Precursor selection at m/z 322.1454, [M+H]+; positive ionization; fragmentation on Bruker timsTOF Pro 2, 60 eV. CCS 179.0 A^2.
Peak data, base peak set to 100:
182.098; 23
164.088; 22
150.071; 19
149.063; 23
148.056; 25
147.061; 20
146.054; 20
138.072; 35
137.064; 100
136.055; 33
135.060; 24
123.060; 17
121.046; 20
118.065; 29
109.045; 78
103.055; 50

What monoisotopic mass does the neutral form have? 321.1376. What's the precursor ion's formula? C17H21FNO4+. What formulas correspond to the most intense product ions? 138.072 C8H9FN+, 137.064 C8H8FN+, 136.055 C8H7FN+, 109.045 C7H6F+, 103.055 C8H7+. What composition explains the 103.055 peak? C8H7+. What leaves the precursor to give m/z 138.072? C9H12O4. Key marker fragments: 109.045 = fluorobenzyl. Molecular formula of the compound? C17H20FNO4. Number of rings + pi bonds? 8. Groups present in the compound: ester; amide; benzene ring; morpholine; aryl fluoride. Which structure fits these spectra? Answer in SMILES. O=C(OCC(=O)N1CCOC(c2ccc(F)cc2)C1)C1CCC1.
